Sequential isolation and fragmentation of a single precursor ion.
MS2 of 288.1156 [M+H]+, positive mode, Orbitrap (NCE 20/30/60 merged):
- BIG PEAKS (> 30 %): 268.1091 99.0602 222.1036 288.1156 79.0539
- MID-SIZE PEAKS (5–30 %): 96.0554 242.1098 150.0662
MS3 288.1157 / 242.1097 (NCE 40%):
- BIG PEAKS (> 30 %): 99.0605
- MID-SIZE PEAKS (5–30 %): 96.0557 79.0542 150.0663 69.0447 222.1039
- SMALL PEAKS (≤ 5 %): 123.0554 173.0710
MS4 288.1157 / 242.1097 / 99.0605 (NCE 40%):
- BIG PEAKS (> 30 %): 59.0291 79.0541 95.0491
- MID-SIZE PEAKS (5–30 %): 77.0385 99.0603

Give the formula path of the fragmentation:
C12H16F2N3O3+, minus CH2O2 gives C11H14F2N3O+, minus C5H6FN3O gives C6H8F+
{"formula": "C12H15F2N3O3", "smiles": "c1(NC(=O)C2CCC(F)(F)CC2)cnn(CC(=O)O)c1"}
